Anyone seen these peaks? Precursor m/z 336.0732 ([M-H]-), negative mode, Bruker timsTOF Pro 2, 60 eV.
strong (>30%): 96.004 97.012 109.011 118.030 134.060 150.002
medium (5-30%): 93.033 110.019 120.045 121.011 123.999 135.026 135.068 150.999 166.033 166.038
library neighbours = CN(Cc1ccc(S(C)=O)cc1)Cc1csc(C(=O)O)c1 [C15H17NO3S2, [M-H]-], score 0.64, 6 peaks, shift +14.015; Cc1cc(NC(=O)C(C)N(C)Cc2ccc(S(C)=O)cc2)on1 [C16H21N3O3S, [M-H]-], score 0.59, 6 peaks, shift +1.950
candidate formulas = C16H19NO3S2 (-0.5 ppm), C17H12FN5S (+2.2 ppm), C14H16FN5S2 (-7.8 ppm), C14H8FN9O (-9.2 ppm); 80 CHNOPSFCl formulas within 10 ppm
formula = C16H19NO3S2
smiles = c1(C)sc(C(=O)O)cc1CN(C)Cc1ccc(S(C)=O)cc1
